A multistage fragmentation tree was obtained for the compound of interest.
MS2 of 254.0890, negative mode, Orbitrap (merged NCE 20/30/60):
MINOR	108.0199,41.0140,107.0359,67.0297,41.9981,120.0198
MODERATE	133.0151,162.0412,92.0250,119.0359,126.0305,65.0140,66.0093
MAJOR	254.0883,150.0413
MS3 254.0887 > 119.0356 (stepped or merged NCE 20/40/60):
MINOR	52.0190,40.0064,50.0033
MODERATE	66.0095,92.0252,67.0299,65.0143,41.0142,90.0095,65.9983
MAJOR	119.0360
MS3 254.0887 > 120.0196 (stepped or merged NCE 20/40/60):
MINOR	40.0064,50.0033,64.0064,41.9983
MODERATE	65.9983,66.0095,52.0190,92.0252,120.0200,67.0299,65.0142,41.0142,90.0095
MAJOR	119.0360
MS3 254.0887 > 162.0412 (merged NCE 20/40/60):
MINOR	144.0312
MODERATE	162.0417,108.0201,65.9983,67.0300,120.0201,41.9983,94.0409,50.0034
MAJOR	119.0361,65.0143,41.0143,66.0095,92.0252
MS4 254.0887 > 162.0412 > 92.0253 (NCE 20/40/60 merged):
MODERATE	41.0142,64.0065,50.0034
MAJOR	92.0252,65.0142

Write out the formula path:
C9H12N5O4- -(C4H10N2O3)-> C5H2N3O-
C9H12N5O4- -(C3H8O3)-> C6H4N5O-
What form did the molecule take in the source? [M-H]-. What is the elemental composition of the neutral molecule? C9H13N5O4. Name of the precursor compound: Ganciclovir. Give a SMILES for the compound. Nc1nc(=O)c2ncn(COC(CO)CO)c2[nH]1.
